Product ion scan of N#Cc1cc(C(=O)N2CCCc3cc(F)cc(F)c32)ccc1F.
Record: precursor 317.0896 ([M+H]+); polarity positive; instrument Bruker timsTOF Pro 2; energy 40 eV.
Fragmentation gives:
148.020 100
120.025 17
150.072 6
135.049 4
168.026 3
100.019 3
134.041 3
Ion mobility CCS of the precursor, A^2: 167.8
